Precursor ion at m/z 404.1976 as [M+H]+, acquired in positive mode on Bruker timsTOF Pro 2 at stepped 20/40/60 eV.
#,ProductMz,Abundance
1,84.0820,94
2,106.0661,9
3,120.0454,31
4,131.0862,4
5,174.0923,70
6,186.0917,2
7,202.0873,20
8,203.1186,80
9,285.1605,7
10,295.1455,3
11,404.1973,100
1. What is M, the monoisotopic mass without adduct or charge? 403.1896
2. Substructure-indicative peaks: 84.0820 = tetrahydropyridinium (piperidine type)
3. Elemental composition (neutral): C24H25N3O3
4. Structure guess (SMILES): C1CCC(c2nc3ccccc3o2)N(C(=O)Cc2ccc(N3CCCC3=O)cc2)C1
